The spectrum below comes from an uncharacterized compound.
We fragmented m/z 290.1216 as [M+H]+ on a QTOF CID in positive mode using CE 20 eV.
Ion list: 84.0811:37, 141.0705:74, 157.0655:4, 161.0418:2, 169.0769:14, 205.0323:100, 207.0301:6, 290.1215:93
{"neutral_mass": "289.1136", "formula": "C16H19NO2S", "smiles": "c1c(C)ccc2cc(S(=O)(=O)N3CCCCC3)ccc12", "name": "1-[(6-methylnaphthalen-2-yl)sulfonyl]piperidine"}
